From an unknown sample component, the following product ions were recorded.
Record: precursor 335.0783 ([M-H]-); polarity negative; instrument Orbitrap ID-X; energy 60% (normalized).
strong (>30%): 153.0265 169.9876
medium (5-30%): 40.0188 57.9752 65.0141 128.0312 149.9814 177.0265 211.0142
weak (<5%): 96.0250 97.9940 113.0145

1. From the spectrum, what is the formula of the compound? C15H14F2N4OS
2. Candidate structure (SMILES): CC(C#N)CN(C)C(=O)c1csc(Nc2cc(F)cc(F)c2)n1
